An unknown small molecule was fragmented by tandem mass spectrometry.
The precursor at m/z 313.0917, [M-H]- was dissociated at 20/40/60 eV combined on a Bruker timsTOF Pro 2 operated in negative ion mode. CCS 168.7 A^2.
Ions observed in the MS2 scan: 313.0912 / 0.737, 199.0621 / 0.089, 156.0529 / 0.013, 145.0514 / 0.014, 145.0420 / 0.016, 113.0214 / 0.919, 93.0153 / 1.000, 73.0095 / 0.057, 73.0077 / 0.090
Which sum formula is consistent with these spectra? C16H12F2N4O
SMILES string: c1cccc(NC(=O)c2cc(F)ccc2F)c1-c1nncn1C
